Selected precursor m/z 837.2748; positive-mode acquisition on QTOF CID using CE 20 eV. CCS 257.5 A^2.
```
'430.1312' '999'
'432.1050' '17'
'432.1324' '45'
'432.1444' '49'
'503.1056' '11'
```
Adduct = [2M+Na]+
Neutral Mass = 407.1416
Formula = C21H21N5O2S
